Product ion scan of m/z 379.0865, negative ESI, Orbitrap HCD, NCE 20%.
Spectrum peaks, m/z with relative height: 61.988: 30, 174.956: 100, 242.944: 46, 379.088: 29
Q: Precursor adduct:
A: [M+Cl]-
Q: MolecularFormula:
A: C18H17FN2O4
Q: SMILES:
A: N(Cc1ccc(F)cc1)C(=O)NCC(O)c1ccc(-c2ccco2)o1
